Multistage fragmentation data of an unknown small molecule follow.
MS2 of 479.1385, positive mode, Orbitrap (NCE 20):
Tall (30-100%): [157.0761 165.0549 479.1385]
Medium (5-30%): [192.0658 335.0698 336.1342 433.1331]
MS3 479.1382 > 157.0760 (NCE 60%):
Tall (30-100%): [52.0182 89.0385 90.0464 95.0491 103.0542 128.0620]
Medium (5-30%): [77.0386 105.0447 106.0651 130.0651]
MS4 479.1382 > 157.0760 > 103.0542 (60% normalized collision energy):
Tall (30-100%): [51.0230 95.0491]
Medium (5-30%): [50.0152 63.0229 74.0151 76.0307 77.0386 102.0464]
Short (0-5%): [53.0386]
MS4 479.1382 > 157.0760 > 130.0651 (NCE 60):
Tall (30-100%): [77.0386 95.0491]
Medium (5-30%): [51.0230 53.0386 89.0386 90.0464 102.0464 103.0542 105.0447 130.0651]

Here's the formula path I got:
C24H23N4O5S+ -(C14H14N2O5S)-> C10H9N2+ -(C2H2N2)-> C8H7+
C24H23N4O5S+ -(C14H14N2O5S)-> C10H9N2+ -(CHN)-> C9H8N+
Which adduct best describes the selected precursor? [M+H]+
Proposed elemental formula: C24H22N4O5S
State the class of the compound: Organoheterocyclic compounds > Azoles > Pyrazoles
Predicted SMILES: O=C(O)COc1cccc(CN(Cc2ccc(-n3cccn3)cc2)S(=O)(=O)c2cccnc2)c1
Common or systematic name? Taprenepag
